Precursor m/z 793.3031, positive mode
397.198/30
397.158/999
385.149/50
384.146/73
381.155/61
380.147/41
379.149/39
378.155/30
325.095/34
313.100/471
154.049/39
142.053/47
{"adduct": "[2M+H]+", "neutral_mass": "396.1497", "formula": "C19H22F2N2O5", "groups": "carboxylic acid, amide, lactam, benzene ring, aryl fluoride", "smiles": "O=C(O)CCN(C(=O)C1CC(=O)N(c2cc(F)cc(F)c2)C1)C1CCOCC1", "instrument": "Bruker timsTOF Pro 2", "collision_energy": "20/40/60 eV combined", "ccs": "273.3"}
